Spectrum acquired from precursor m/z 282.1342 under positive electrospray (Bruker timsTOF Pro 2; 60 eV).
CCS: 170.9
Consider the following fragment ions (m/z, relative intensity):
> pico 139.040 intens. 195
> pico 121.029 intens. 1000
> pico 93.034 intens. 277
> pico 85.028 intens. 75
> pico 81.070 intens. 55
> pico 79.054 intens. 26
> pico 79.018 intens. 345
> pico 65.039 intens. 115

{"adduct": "[M+H]+", "formula": "C14H19NO5", "precursor_ion": "C14H20NO5+", "rdbe": "6", "smiles": "Cc1oc(CNC(=O)CCC2CCCO2)cc1C(=O)O"}
